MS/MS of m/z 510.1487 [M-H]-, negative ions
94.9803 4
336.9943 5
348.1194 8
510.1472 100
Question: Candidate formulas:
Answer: C29H25N3O4S (-1.2 ppm), C31H26ClNO4 (+1.8 ppm), C20H24F2N7O5P (+3.0 ppm), C25H18F5N7 (+3.1 ppm); 208 CHNOPSFCl formulas within 5 ppm
Question: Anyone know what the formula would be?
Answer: C29H25N3O4S
Question: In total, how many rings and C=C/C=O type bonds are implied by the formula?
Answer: 19
Question: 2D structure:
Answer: Cc1ccccc1C(=O)N1CCc2cc(-c3nc(NC(=O)Cc4ccc5c(c4)OCO5)sc3C)ccc21
Question: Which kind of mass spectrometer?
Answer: Orbitrap ID-X
Question: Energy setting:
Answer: 20% (normalized)
